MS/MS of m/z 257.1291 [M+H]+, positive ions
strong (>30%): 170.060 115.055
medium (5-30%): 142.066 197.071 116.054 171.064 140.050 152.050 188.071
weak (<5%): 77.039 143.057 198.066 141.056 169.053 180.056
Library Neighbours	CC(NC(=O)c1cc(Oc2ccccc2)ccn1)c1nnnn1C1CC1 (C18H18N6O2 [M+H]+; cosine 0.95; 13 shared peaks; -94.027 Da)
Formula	C15H16N2O2
Diagnostic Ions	77.039 = phenyl
Smiles	CC(C)NC(=O)c1ccc(Oc2ccccc2)cn1
Instrument	Bruker timsTOF Pro 2
Collision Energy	40 eV
Ccs	164.2
